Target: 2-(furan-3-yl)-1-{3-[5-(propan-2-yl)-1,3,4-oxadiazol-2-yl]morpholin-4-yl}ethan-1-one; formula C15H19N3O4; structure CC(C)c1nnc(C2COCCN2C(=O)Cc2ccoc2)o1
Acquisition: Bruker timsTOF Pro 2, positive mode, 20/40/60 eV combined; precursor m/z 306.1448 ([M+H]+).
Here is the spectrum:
81.034 (174, C5H5O+), 86.060 (999, C4H8NO+), 109.029 (115, C6H5O2+), 113.071 (616, C5H9N2O+), 194.082 (119, C10H12NO3+), 198.124 (371, C9H16N3O2+), 306.145 (58, C15H20N3O4+)
Ion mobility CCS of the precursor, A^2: 168.2
